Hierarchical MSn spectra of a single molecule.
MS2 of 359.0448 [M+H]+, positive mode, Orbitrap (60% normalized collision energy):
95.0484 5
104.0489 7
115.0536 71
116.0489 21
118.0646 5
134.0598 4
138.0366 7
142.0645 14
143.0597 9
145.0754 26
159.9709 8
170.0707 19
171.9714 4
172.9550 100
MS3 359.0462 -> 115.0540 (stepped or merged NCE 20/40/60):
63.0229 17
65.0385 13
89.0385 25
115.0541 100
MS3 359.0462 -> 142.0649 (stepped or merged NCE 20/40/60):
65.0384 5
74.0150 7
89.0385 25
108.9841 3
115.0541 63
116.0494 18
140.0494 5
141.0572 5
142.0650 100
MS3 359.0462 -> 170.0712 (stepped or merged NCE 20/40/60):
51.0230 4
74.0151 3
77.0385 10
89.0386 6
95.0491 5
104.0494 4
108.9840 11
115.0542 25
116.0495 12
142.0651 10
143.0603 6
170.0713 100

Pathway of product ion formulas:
C17H13Cl2N4O+ -(C7H5Cl2NO)-> C10H8N3+
formula	C17H12Cl2N4O
smiles	O=C(NN=Cc1cn[nH]c1-c1ccccc1)c1ccc(Cl)cc1Cl
name	2,4-dichloro-N'-[(3-phenyl-1H-pyrazol-4-yl)methylene]benzohydrazide
